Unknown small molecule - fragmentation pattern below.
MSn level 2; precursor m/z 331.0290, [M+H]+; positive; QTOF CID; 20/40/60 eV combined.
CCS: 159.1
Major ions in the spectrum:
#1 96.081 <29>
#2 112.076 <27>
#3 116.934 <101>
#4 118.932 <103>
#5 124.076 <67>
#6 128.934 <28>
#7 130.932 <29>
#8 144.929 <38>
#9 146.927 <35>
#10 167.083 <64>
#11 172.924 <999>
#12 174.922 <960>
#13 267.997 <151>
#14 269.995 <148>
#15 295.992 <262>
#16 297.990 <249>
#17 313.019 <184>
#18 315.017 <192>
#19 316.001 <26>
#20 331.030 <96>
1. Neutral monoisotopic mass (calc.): 330.0215
2. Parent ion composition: C12H16BrN2O4+
3. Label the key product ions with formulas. 313.019 C12H14BrN2O3+; 295.992 C12H11BrNO3+; 172.924 C5H2BrO2+
4. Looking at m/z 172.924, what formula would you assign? C5H2BrO2+
5. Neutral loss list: H2O (water) to 313.019
6. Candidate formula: C12H15BrN2O4
7. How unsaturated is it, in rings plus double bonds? 6
8. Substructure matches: amide; alcohol; piperidine; furan; aryl bromide
9. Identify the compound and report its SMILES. NC(=O)CC1(O)CCCN(C(=O)c2occc2Br)C1
10. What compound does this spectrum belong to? 2-[1-(3-bromofuran-2-carbonyl)-3-hydroxypiperidin-3-yl]acetamide
